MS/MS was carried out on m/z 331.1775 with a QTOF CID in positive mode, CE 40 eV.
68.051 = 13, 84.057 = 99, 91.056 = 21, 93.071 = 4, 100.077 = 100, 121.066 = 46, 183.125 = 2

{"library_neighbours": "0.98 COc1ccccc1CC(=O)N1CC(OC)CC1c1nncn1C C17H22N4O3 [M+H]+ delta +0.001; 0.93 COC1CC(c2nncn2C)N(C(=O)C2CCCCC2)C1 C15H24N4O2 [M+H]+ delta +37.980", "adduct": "[M+H-H2O]+", "neutral_mass": "348.1798", "candidate_formulas": "C16H29ClN2O4 (-2.3 ppm), C17H24N4O4 (+3.0 ppm), C11H26F2N4O6 (-3.6 ppm), C11H25N8O3P (+5.9 ppm), C19H31Cl2F (+6.0 ppm); 39 CHNOPSFCl formulas within 10 ppm", "formula": "C17H24N4O4", "rdbe": "8", "groups": "amide, urea, pyridine, piperazine", "smiles": "CCOc1ncccc1NC(=O)N1CCN(C(=O)C2CCCO2)CC1"}
